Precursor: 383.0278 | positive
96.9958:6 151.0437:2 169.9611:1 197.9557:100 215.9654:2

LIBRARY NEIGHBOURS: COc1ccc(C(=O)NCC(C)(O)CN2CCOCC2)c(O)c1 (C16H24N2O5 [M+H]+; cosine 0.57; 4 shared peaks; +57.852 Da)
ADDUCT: [M+NH4]+
NEUTRAL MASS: 364.9933
FORMULA: C12H16BrNO5S
FRAGMENTS: 197.9557 C7H5BrNO+
GROUPS: carboxylic acid; methoxy; aniline nitrogen; sulfonamide; benzene ring; aryl bromide
SMILES: CCC(CS(=O)(=O)Nc1cc(Br)cc(C(=O)O)c1)OC
NAME: 3-bromo-5-(2-methoxybutanesulfonamido)benzoic acid
INSTRUMENT: Bruker timsTOF Pro 2
COLLISION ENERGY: 20 eV
CCS: 181.3
